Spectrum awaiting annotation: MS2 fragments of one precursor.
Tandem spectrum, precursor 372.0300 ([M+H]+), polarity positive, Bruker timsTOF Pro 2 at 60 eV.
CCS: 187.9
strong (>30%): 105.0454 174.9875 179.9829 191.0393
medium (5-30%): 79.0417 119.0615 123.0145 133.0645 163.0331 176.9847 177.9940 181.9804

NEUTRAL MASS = 371.0219
PRECURSOR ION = C14H10ClF3N5S+
FORMULA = C14H9ClF3N5S
GROUPS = pyridine, trifluoromethyl, aryl chloride
SMILES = Cn1c(Sc2ncc(C(F)(F)F)cc2Cl)nnc1-c1ccncc1
